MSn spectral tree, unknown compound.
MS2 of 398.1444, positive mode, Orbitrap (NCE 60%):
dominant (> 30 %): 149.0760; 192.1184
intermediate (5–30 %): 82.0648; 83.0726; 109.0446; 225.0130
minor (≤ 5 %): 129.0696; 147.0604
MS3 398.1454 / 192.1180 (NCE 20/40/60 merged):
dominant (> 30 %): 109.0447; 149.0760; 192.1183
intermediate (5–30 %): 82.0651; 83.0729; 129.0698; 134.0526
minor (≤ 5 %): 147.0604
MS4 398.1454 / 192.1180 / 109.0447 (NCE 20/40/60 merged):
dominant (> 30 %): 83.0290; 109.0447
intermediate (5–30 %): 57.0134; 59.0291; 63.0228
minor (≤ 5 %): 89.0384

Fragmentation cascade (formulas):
C20H21FN5OS+, minus C8H6N4OS gives C12H15FN+, minus C5H9N gives C7H6F+
{"adduct": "[M+H]+", "formula": "C20H20FN5OS", "smiles": "Cn1c(=O)c2sccc2n2c(CN3CCC(Cc4ccc(F)cc4)C3)nnc12"}
